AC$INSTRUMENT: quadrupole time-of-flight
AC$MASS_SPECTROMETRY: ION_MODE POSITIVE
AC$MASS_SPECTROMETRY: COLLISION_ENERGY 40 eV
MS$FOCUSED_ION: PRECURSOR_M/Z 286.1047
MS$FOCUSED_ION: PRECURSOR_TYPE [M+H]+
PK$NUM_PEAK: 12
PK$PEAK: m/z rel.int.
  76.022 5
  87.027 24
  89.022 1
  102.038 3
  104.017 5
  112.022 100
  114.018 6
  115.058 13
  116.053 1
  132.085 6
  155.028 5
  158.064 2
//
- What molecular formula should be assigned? C12H19N3OS2
- Can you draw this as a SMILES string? N1(C(=O)NC(C)c2nccs2)CCSC(C)C1C
